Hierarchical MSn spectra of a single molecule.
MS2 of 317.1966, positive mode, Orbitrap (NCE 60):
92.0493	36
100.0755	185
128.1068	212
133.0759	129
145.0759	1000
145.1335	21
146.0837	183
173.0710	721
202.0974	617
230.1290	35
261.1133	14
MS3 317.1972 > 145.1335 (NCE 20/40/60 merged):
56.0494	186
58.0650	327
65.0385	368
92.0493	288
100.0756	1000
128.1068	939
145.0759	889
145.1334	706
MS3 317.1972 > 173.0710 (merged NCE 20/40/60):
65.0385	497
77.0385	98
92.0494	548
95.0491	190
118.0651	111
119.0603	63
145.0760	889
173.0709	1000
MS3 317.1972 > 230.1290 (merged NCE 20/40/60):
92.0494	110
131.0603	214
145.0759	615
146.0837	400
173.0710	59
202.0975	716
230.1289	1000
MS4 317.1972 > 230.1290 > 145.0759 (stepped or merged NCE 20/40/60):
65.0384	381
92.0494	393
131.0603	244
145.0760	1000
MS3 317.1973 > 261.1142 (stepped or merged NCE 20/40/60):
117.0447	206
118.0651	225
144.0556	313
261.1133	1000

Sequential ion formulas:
C17H25N4O2+ -(C10H8N2O)-> C7H17N2O+
C17H25N4O2+ -(C7H16N2O)-> C10H9N2O+
C17H25N4O2+ -(C4H9NO)-> C13H16N3O+ -(C4H7NO)-> C9H9N2+
C17H25N4O2+ -(CH12O2)-> C16H13N4+
ADDUCT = [M+H]+
FORMULA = C17H24N4O2
SMILES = Cc1nc2ccccc2n1CC(=O)NCCCN1CCOCC1
